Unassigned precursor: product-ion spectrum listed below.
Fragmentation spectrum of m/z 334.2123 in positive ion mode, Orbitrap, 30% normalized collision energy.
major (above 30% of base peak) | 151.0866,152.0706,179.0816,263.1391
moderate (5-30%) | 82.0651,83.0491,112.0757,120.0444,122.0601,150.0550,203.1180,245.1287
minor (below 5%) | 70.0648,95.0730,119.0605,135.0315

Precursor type [M+H]+; M(neutral) = 334.2123 - 1.0073 = 333.2050 Da.
9 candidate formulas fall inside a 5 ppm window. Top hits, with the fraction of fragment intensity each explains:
C16H29F2N3S 0.0 ppm, 27%
C18H27N3O3 -0.7 ppm, 100%
C13H28ClN7O +1.9 ppm, 41%
C12H28N7O2P +2.4 ppm, 35%
C11H24FN9O2 +4.0 ppm, 42%
The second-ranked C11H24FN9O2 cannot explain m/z 263.1391, whereas C18H27N3O3 assigns it as C14H19N2O3+.
The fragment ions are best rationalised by C18H27N3O3 (delta -0.7 ppm, RDBE 7).
Annotated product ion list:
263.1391 C14H19N2O3+, loss of C4H9N
179.0816 C9H11N2O2+, loss of C9H17NO
152.0706 C8H10NO2+, loss of C10H18N2O
151.0866 C8H11N2O+, loss of C10H17NO2
112.0757 C6H10NO+, loss of C12H18N2O2
Substructure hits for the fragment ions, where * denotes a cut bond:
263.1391 *C1(CO)CCN(C(C(=O)OC)c2cccnc2)CC1
152.0706 *C(C(=O)OC)c1cccnc1
Pretty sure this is COC(=O)C(c1cccnc1)N1CCC(CO)(NCC2CC2)CC1 - formula checks out as C18H27N3O3.
